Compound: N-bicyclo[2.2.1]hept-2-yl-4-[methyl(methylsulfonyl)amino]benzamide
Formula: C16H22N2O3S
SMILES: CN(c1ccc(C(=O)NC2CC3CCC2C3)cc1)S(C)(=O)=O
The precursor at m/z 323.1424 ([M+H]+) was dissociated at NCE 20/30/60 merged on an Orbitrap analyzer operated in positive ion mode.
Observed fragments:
mz,intensity
55.054,55
67.054,237
93.070,50
95.085,747
107.073,71
149.071,179
150.078,256
150.127,102
167.081,58
212.038,71
229.064,945
323.142,999
